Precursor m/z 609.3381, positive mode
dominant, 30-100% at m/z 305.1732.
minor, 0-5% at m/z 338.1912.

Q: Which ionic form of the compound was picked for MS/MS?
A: [2M+H]+
Q: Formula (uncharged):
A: C14H20N6O2
Q: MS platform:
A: Bruker timsTOF Pro 2
Q: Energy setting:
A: 20 eV
Q: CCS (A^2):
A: 233.6
